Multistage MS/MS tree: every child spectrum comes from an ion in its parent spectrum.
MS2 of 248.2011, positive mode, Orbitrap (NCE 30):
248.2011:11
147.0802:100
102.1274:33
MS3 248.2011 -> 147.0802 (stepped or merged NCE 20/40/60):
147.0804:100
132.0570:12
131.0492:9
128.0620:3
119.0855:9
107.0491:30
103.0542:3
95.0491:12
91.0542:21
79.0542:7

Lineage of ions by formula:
C16H26NO+ -(C6H15N)-> C10H11O+
1. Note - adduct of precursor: [M+H]+
2. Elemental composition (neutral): C16H25NO
3. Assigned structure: CCCN(CCC)C1CCc2cccc(O)c2C1
4. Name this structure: 8-OH-Dpat
